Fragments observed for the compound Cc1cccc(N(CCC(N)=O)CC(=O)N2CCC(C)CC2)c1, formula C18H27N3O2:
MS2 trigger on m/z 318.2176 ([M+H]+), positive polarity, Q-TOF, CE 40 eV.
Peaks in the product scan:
peak,m/z,Rel. Int.
1,134.097,100
2,120.081,64
3,112.113,51
4,191.118,32
5,162.092,24
6,174.092,8
7,100.113,7
8,98.097,7
9,72.045,5
10,259.181,3
11,146.060,2
Ion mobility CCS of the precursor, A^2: 180.4
